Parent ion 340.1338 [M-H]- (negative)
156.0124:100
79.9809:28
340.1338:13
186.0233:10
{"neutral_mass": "341.1409", "candidate_formulas": "C15H23N3O4S (+0.4 ppm), C16H19N7S (-3.5 ppm), C18H22F3NS (-4.2 ppm); 29 CHNOPSFCl formulas within 5 ppm", "formula": "C15H23N3O4S", "fragments": "186.0233 C7H8NO3S-, 156.0124 C6H6NO2S-, 79.9809 H2NO2S-", "class": "Benzenesulfonamides", "name": "Levosulpiride", "smiles": "CCN1CCCC1CNC(=O)c1cc(S(N)(=O)=O)ccc1OC", "instrument": "Orbitrap ID-X", "collision_energy": "30% (normalized)"}
